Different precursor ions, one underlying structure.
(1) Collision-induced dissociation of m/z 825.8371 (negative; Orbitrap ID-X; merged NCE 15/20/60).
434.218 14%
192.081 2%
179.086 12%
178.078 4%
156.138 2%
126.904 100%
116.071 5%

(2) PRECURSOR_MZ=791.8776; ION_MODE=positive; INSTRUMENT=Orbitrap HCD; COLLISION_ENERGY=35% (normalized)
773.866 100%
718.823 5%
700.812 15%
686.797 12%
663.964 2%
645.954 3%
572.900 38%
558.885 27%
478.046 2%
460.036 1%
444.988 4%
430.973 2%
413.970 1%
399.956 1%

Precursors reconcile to 790.8677 from 825.8371 as [M+Cl]-; 790.8703 from 791.8776 as [M+H]+.
Question: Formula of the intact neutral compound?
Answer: C18H24I3N3O8
Question: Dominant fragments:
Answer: from the [M+H]+ precursor, 773.866 C18H23I3N3O7+, 700.812 C15H16I3N2O6+, 686.797 C14H14I3N2O6+
Question: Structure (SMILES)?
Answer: COCC(=O)Nc1c(I)c(C(=O)NCC(O)CO)c(I)c(C(=O)N(C)CC(O)CO)c1I
Question: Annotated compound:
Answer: iopromide
